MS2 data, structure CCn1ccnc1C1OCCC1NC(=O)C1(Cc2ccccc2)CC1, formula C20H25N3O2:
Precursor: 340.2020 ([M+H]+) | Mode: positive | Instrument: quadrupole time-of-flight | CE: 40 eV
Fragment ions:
- ABUNDANT: 91.055 [C7H7+] 131.086 [C10H11+]
- LESS ABUNDANT: 116.062 [C9H8+] 117.070 [C9H9+] 129.070 [C10H9+] 159.081 [C11H11O+] 164.118 [C9H14N3+] 165.103 [C9H13N2O+]
Collision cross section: 181.0
